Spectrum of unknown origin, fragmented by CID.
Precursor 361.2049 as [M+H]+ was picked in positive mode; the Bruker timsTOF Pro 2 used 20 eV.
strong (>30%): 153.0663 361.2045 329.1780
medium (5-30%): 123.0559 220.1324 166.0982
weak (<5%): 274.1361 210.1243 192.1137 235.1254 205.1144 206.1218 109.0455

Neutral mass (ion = [M+H]+): 361.2049 - 1.0073 = 360.1976 Da.
10 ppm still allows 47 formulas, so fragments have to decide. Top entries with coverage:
C16H26F2N4O3 +0.9 ppm, 75%
C20H29N2O2P +2.7 ppm, 81%
C19H25FN4O2 +4.1 ppm, 99%
C16H29FN4O2S -5.3 ppm, 74%
m/z 210.1243: C10H16N3O2+ (C19H25FN4O2); unassigned (C20H29N2O2P).
Chosen: C19H25FN4O2. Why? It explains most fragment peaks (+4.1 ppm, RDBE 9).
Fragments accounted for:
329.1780 C18H22FN4O+, loss of methanol (CH4O)
210.1243 C10H16N3O2+, loss of C9H10FN
192.1137 C10H14N3O+, loss of C9H12FNO
153.0663 C7H9N2O2+, loss of C12H17FN2
The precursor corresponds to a C19H25FN4O2 species with structure c1c(C(=O)N2CCCN(Cc3ccc(F)cc3)CC2)c(COC)nn1C.
